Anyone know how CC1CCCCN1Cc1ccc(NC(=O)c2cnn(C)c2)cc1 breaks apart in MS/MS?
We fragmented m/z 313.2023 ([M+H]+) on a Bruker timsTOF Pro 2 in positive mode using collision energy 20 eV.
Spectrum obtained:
<mz_array>100.113 109.040 214.098 313.202</mz_array>
<intensity_array>80 352 1000 24</intensity_array>
<ann>"C6H14N+" "C5H5N2O+" "C12H12N3O+" "C18H25N4O+"</ann>
